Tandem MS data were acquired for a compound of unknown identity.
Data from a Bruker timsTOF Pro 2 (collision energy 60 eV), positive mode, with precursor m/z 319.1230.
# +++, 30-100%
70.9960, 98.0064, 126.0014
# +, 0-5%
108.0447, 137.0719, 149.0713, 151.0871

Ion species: [M+H]+
Which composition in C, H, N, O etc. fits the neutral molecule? C15H18N4O2S
Please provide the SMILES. COc1ccnc(N2CCN(C(=O)c3scnc3C)CC2)c1
